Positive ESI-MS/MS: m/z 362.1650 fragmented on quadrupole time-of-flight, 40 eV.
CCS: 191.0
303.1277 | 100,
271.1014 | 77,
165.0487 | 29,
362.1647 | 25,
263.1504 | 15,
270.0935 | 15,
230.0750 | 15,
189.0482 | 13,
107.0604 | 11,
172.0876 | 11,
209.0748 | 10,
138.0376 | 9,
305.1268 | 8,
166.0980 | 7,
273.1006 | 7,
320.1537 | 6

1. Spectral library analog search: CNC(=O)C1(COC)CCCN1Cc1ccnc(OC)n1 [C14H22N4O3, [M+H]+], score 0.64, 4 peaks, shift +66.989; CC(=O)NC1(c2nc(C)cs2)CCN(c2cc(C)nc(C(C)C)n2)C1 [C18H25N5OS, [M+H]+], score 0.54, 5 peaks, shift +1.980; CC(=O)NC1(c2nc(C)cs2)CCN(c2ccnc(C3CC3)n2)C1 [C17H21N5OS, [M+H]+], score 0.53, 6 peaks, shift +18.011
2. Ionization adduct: [M+H]+
3. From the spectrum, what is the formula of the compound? C17H23N5O2S
4. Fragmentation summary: 303.1277 C15H19N4OS+, 271.1014 C14H15N4S+, 165.0487 C8H9N2S+
5. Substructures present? amide, methoxy, pyrrolidine, thiazole, pyrimidine
6. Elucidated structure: COCc1nc(C)cc(N2CCC(NC(C)=O)(c3nc(C)cs3)C2)n1
